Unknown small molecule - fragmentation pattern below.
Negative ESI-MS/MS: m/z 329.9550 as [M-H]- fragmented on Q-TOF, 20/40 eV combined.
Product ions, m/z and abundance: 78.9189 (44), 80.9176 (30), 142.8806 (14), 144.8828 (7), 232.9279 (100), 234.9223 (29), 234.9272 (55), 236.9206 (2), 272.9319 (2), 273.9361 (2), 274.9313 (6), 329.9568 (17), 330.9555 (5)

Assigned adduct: [M-H]-. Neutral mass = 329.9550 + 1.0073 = 330.9623 Da.
Elemental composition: C10H10BrN3O3S, -1.1 ppm, RDBE 7.
Taking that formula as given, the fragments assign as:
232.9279 C7H6BrO2S-, loss of C3H3N3O
78.9189 Br-, loss of C10H9N3O3S; bromide
Possible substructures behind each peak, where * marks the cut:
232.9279 *S(=O)(=O)c1ccc(C)c(Br)c1
With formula C10H10BrN3O3S, the structure that explains the spectrum is Cc1nc(NS(=O)(=O)c2ccc(C)c(Br)c2)no1.
